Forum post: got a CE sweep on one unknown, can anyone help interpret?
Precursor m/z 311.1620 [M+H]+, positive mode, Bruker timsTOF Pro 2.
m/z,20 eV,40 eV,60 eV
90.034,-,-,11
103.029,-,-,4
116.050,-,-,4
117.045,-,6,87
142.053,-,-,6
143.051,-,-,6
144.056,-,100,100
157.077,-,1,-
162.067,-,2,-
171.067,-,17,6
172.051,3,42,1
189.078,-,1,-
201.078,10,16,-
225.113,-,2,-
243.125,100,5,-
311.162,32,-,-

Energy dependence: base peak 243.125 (C13H15N4O+) at low CE -> 144.056 (C8H6N3+) at high CE.
1. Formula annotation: C16H18N6O
2. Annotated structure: CC(CNC(=O)c1cccc(-n2cccn2)n1)Cn1ccnc1
3. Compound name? N-[3-(1H-imidazol-1-yl)-2-methylpropyl]-6-(1H-pyrazol-1-yl)pyridine-2-carboxamide
